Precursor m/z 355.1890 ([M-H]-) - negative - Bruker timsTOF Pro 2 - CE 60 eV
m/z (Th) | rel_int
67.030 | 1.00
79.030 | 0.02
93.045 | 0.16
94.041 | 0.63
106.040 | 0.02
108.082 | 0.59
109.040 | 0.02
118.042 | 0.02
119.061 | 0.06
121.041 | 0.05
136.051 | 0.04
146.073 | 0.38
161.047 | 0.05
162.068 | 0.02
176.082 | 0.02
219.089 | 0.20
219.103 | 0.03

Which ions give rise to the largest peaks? 219.089 C10H11N4O2-, 146.073 C8H8N3-, 94.041 C4H4N3-, 93.045 C5H5N2-, 67.030 C3H3N2-
From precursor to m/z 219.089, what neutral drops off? C8H12N2
Neutral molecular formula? C18H24N6O2
Predicted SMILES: O=C(NC1CCOCC1Nc1ccncn1)c1ccnn1C1CCCC1
